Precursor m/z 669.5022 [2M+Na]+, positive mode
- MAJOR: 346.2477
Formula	C18H33N3O2
Fragments	346.2477 C18H33N3NaO2+
Instrument	Bruker timsTOF Pro 2
Collision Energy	stepped 20/40/60 eV
Ccs	262.5
